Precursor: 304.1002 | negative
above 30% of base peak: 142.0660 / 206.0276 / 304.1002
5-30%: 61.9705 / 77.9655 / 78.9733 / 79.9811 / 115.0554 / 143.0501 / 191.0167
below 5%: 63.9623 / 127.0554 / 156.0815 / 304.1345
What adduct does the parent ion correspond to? [M-H]-
If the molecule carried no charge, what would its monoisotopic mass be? 305.1086
Which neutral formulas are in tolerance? C13H17F2NO5 (0.0 ppm), C11H19F4NO2S (+0.7 ppm), C16H19NO3S (-3.6 ppm), C16H16FNO4 (+3.7 ppm), C14H18F3NOS (+4.4 ppm); 21 CHNOPSFCl formulas within 5 ppm
Which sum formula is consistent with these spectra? C16H19NO3S
Precursor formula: C16H18NO3S-
Q: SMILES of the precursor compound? O=S(=O)(NCC1(O)CCCC1)c1ccc2ccccc2c1
Which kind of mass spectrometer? Orbitrap ID-X, MSn scans merged into one pseudo-MS2
CE: stepped or merged NCE 20/40/45/60
